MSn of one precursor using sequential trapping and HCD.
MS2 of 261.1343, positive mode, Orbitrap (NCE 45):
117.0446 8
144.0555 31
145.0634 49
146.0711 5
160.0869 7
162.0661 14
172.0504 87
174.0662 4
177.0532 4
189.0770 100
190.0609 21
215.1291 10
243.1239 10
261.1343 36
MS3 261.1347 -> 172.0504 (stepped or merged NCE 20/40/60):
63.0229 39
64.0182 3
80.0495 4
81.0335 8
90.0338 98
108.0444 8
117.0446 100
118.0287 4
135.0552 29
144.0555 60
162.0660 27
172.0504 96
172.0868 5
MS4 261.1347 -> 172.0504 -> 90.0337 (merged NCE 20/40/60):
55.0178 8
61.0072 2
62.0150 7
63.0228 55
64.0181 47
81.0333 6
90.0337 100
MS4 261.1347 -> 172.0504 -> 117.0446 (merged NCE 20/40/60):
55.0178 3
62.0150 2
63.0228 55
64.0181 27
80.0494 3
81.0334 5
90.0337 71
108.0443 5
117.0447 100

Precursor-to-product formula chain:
C13H17N4O2+ -(C4H11NO)-> C9H6N3O+ -(C2HNO)-> C7H5N2+
1. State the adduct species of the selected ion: [M+H]+
2. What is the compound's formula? C13H16N4O2
3. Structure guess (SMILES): CCC(CO)NC(=O)c1ccc2c(N)ncnc2c1
